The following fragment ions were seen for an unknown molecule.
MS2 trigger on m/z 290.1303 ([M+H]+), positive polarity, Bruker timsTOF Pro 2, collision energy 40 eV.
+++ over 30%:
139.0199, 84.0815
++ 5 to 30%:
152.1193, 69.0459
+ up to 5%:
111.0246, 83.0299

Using [M+H]+, the arithmetic 290.1303 - 1.0073 gives 289.1230 Da for M.
Elemental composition C15H16FN3O2 (+1.3 ppm, RDBE 9), picked from 26 formulas within 10 ppm.
Peak-by-peak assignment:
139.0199 C7H4FO2+, loss of C8H13N3
111.0246 C6H4FO+, loss of C9H13N3O
84.0815 C5H10N+, loss of C10H7FN2O2; tetrahydropyridinium (piperidine type)
83.0299 C5H4F+, loss of C10H13N3O2
69.0459 C3H5N2+, loss of C12H12FNO2
Confirmed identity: 5-fluoro-2-[4-(1H-imidazol-1-yl)piperidine-1-carbonyl]phenol, C15H16FN3O2, O=C(c1ccc(F)cc1O)N1CCC(n2ccnc2)CC1
